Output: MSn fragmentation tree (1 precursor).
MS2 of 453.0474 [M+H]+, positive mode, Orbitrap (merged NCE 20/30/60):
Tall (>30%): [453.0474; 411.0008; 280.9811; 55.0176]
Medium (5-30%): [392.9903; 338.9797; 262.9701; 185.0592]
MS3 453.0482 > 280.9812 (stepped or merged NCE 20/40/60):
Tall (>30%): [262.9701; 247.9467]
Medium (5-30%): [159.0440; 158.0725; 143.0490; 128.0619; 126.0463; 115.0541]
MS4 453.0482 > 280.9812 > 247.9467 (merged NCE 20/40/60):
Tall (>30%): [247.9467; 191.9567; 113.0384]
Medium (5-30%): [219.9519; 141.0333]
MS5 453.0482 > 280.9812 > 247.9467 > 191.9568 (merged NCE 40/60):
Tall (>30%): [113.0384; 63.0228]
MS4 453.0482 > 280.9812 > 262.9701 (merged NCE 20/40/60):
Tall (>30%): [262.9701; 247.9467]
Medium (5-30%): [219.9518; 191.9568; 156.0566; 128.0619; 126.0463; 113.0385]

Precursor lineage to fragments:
C19H22BrN2O4S+ -(C7H12N2OS)-> C12H10BrO3+ -(CH5O)-> C11H5BrO2+ -(C2O2)-> C9H5Br+
C19H22BrN2O4S+ -(C7H12N2OS)-> C12H10BrO3+ -(H2O)-> C12H8BrO2+
Formula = C19H21BrN2O4S
Smiles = COc1ccc(Br)cc1C1C(C(=O)OC(C)C)=C(C)N=C2SCCC(=O)N21
